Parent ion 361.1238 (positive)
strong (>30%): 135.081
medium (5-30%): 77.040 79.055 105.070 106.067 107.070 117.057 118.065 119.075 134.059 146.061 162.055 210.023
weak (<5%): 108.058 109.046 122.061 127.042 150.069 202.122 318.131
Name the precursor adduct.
[M+H]+
Neutral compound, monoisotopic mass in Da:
360.1144
Neutral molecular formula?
C18H20N2O4S
Assign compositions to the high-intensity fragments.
146.061 C9H8NO+, 135.081 C9H11O+, 106.067 C7H8N+, 105.070 C8H9+, 79.055 C6H7+, 77.040 C6H5+
Which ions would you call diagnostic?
77.040 = phenyl
Sum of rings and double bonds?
10
SMILES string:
COc1ccc(CCNS(=O)(=O)c2ccc3c(c2)CCC(=O)N3)cc1
Name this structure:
N-[2-(4-methoxyphenyl)ethyl]-2-oxo-1,2,3,4-tetrahydroquinoline-6-sulfonamide
MS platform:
Bruker timsTOF Pro 2
Which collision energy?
20/40/60 eV combined
CCS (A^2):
269.3
